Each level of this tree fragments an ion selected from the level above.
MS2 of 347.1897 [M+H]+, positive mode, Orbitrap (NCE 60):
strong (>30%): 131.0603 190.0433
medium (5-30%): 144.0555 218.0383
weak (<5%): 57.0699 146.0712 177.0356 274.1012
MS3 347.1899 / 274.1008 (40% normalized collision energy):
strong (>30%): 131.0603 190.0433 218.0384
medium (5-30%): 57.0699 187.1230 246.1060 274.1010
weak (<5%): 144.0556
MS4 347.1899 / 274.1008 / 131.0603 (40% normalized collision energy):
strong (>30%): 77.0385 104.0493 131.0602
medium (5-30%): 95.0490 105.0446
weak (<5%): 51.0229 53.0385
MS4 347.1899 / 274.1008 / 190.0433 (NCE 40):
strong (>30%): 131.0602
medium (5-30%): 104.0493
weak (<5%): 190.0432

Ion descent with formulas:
C18H27N4OS+, minus C4H11N gives C14H16N3OS+, minus C6H9NOS gives C8H7N2+
C18H27N4OS+, minus C4H11N gives C14H16N3OS+, minus C5H8O gives C9H8N3S+
1. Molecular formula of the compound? C18H26N4OS
2. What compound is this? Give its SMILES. N(CCCC)c1nc(SCC(=O)NC(C)CC)nc2ccccc12
